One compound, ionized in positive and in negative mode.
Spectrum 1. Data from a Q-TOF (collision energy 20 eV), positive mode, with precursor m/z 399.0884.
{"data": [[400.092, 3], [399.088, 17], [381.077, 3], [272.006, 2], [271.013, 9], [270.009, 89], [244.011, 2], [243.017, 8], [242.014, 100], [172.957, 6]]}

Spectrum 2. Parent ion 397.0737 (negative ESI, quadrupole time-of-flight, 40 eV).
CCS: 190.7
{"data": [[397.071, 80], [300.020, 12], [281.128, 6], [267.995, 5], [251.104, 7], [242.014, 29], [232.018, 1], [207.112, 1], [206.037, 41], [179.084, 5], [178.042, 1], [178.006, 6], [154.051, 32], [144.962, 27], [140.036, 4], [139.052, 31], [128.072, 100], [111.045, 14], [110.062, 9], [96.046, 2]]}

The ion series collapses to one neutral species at 398.0811 from 399.0884 as [M+H]+; 398.0810 from 397.0737 as [M-H]-.
{"formula": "C18H20Cl2N2O4", "fragments": "from the [M-H]- precursor, 242.014 C11H10Cl2NO-, 206.037 C11H9ClNO-, 154.051 C7H8NO3-, 139.052 C6H7N2O2-, 128.072 C6H10NO2-", "smiles": "C(=O)(c1cc(Cl)cc(Cl)c1)N1CCCC1C(=O)NC1CCC(C(=O)O)C1"}
